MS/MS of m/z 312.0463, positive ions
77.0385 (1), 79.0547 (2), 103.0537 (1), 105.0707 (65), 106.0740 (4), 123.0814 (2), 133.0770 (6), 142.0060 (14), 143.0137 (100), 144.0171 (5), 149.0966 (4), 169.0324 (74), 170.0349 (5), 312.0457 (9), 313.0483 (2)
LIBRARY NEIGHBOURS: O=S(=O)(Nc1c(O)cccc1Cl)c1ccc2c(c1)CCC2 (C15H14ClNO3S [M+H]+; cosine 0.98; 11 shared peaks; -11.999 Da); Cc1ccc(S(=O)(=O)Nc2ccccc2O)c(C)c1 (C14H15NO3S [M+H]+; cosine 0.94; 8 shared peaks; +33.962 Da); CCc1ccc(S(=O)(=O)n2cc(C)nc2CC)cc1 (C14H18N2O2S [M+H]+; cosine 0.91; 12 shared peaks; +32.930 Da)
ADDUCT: [M+H]+
FORMULA: C14H14ClNO3S
FRAGMENTS: 169.0324 C8H9O2S+, 142.0060 C6H5ClNO+, 105.0707 C8H9+
RDBE: 8
NAME: N-(2-chloro-6-hydroxyphenyl)-3,4-dimethylbenzene-1-sulfonamide
SMILES: Cc1ccc(S(=O)(=O)Nc2c(O)cccc2Cl)cc1C
INSTRUMENT: Bruker timsTOF Pro 2
COLLISION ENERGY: 20 eV
CCS: 169.8
